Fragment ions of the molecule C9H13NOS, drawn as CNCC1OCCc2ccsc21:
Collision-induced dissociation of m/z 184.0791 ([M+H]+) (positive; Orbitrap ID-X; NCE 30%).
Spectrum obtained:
111.026 51 C6H7S+
123.026 49 C7H7S+
125.042 93 C7H9S+
127.021 23 C6H7OS+
135.026 100 C8H7S+
137.042 20 C8H9S+
153.037 23 C8H9OS+
184.080 46 C9H14NOS+
